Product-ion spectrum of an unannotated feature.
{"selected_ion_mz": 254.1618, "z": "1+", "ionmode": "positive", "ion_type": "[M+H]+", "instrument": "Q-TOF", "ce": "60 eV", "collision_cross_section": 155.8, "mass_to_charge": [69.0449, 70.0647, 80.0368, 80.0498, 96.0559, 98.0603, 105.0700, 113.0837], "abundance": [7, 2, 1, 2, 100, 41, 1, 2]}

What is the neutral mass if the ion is [M+H]+? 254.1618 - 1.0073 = 253.1545 Da.
Searched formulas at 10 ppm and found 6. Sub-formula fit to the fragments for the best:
C8H20FN5O3 -2.0 ppm, 3%
C11H19N5O2 +2.6 ppm, 100%
C9H24N3O3P -4.0 ppm, 3%
C6H20ClN9 +5.9 ppm, 1%
Assigned: C11H19N5O2; ppm error +2.6; rings + double bonds 5.
The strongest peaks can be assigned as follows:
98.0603 C5H8NO+, loss of C6H12N4O
96.0559 C4H6N3+, loss of C7H14N2O2
69.0449 C3H5N2+, loss of C8H15N3O2
Which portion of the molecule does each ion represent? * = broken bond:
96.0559 *Cc1cnn(C)n1
So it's COCC1(C(N)=O)CCCN1Cc1cnn(C)n1, which fits C11H19N5O2.
Isomeric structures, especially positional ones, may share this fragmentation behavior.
